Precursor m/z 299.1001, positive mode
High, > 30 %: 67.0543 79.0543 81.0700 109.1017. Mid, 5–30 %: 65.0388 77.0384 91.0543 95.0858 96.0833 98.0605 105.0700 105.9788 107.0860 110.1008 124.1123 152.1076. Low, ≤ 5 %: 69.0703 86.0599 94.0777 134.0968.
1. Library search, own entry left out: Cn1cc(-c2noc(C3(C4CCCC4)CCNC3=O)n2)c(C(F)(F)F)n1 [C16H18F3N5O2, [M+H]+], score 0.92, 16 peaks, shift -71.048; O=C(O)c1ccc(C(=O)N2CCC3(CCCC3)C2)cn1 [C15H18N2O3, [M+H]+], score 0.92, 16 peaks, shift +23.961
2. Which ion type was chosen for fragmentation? [M+H]+
3. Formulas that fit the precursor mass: C10H19ClN2O6 (-1.1 ppm), C12H18N4OS2 (+2.1 ppm), C9H16F6N2S (-3.4 ppm); 47 CHNOPSFCl formulas within 10 ppm
4. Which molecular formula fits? C12H18N4OS2
5. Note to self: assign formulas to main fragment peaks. 124.1123 C8H14N+; 109.1017 C8H13+; 81.0700 C6H9+; 79.0543 C6H7+; 67.0543 C5H7+
6. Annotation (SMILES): CSc1nsc(NC(=O)N2CCC3CCCCC32)n1
7. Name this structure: N-[3-(methylsulfanyl)-1,2,4-thiadiazol-5-yl]-octahydro-1H-indole-1-carboxamide
8. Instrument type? Bruker timsTOF Pro 2
9. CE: 60 eV
10. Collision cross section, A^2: 170.0
